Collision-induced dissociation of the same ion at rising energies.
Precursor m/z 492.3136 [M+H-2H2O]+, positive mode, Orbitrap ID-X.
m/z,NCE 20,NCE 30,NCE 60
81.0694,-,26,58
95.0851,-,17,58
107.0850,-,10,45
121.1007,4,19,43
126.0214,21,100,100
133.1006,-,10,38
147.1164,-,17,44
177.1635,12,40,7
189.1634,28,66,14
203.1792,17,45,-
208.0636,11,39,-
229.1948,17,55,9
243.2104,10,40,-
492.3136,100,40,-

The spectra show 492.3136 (C28H46NO4S+) as the strongest signal at low energy, with 126.0214 (C2H8NO3S+) taking its place at high energy.
1. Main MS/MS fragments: 243.2104 C18H27+, 229.1948 C17H25+, 208.0636 C7H14NO4S+, 203.1792 C15H23+, 189.1634 C14H21+, 177.1635 C13H21+, 147.1164 C11H15+, 133.1006 C10H13+
2. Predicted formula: C28H49NO6S
3. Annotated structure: CCC1C(O)C2C3CCC(C(C)CCC(=O)NCCS(=O)(=O)O)C3(C)CCC2C2(C)CCC(O)CC12
4. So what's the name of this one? Tauro-Obeticholic acid
